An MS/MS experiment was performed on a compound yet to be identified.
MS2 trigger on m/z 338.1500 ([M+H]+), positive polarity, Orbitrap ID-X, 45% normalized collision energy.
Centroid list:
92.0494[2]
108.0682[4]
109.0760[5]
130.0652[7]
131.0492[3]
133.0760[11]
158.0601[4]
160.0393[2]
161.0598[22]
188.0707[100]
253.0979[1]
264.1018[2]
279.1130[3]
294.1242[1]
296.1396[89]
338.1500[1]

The [M+H]+ assignment implies a neutral mass of 338.1500 - 1.0073 = 337.1427 Da.
Considering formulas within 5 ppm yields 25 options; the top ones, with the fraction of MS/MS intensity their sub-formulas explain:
C19H19N3O3 +0.2 ppm, 100%
C9H17F2N9O3 +1.4 ppm, 95%
C13H20N7O2P +3.3 ppm, 100%
C12H16FN9O2 +4.8 ppm, 100%
Rather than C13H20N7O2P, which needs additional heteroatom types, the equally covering C19H19N3O3 is selected (+0.2 ppm, RDBE 12).
Breaking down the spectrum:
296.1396 C17H18N3O2+, loss of ketene (C2H2O)
188.0707 C11H10NO2+, loss of C8H10N2O
161.0598 C10H9O2+, loss of C9H11N3O
158.0601 C10H8NO+, loss of C9H12N2O2
133.0760 C8H9N2+, loss of C11H11NO3
130.0652 C9H8N+, loss of C10H12N2O3
109.0760 C6H9N2+, loss of C13H11NO3
Annotated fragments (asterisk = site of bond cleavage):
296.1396 *N1N=C(c2ccc(N)cc2)c2cc3c(cc2CC1C)OCO3
161.0598 *c1cc2c(cc1CC(*)C)OCO2
What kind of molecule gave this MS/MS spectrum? Organoheterocyclic compounds / Benzodiazepines
We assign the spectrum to Talampanel, formula C19H19N3O3, SMILES CC(=O)N1N=C(c2ccc(N)cc2)c2cc3c(cc2CC1C)OCO3.
